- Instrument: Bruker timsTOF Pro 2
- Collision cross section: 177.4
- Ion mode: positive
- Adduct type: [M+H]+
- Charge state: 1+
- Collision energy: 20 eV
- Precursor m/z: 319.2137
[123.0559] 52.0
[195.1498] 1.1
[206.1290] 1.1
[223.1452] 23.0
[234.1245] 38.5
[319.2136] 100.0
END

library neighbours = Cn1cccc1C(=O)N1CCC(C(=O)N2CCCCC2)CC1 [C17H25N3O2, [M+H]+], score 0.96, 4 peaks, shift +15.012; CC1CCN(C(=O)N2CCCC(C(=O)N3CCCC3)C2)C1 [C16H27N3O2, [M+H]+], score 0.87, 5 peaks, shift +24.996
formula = C17H26N4O2
fragments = 234.1245 C12H16N3O2+, 223.1452 C12H19N2O2+, 123.0559 C6H7N2O+
neutral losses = C5H11N (piperidine) to 234.1245
smiles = Cc1c(C(=O)N2CCC(C(=O)N3CCCCC3)CC2)cnn1C
